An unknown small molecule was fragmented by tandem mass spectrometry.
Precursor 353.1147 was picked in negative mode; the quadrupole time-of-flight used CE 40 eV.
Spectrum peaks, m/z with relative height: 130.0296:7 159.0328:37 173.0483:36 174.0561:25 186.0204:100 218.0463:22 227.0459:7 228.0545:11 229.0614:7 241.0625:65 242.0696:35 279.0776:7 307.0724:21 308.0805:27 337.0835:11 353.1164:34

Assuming [M-H]-, what neutral mass results? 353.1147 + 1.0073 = 354.1220 Da.
Neutral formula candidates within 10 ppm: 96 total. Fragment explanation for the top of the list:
C12H18N8O3S -0.8 ppm, 92%
C10H20FN6O5P +0.8 ppm, 92%
C19H18N2O5 +1.1 ppm, 100%
C8H22F3N6O2PS +1.4 ppm, 90%
C13H19N6O4P +4.1 ppm, 97%
Equal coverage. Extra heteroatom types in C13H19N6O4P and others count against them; C19H18N2O5 stands (+1.1 ppm, RDBE 12).
The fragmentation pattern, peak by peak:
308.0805 C17H12N2O4-, loss of C2H5O
242.0696 C13H10N2O3-, loss of C6H7O2
241.0625 C13H9N2O3-, loss of C6H8O2
186.0204 C10H4NO3-, loss of C9H13NO2
174.0561 C10H8NO2-, loss of C9H9NO3
173.0483 C10H7NO2-, loss of C9H10NO3
159.0328 C9H5NO2-, loss of C10H12NO3
Fragment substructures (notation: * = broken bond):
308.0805 *C(CN(*)C(=O)c1cnc2cc(OC)ccc2c1O)c1ccco1
186.0204 *Oc1ccc2c(O)c(C(*)=O)cnc2c1
174.0561 *c1cnc2cc(OC)ccc2c1O
173.0483 *c1cnc2cc(OC)ccc2c1O
Structure: COc1ccc2c(O)c(C(=O)N3CCOC(c4ccco4)C3)cnc2c1 (C19H18N2O5).
